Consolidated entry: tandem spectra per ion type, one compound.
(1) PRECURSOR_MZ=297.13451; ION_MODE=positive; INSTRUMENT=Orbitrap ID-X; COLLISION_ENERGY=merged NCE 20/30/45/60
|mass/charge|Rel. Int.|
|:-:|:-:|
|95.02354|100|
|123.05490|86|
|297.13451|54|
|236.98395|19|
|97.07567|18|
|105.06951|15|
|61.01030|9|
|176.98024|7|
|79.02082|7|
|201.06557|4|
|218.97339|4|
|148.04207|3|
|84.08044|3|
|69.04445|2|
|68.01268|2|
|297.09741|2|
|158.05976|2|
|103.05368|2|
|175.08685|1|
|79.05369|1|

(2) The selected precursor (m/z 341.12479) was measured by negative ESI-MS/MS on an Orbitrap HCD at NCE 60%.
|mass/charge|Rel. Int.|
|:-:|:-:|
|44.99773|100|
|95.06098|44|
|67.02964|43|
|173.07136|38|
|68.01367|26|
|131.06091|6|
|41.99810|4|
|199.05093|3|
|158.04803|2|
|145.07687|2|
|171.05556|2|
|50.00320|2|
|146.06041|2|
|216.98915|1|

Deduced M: 296.1272 from 297.13451 as [M+H]+; 296.1266 from 341.12479 as [M+HCOO]-.
formula	C16H16N4O2
fragments	from the [M+H]+ precursor, 201.06557 C11H9N2O2+; 123.05490 C6H7N2O+; 97.07567 C5H9N2+; 95.02354 C4H3N2O+
smiles	CCn1cc(C(=O)Nc2cc(-c3ncco3)ccc2C)cn1
name	1-ethyl-N-[2-methyl-5-(1,3-oxazol-2-yl)phenyl]-1H-pyrazole-4-carboxamide
